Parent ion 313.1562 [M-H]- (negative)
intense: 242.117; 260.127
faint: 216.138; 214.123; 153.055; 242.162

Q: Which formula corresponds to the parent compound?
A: C18H22N2O3
Q: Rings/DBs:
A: 9
Q: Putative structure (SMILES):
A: N#CCCN(Cc1ccccc1)C(=O)C1CCCCC1C(=O)O
Q: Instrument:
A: Orbitrap ID-X
Q: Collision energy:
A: NCE 20%
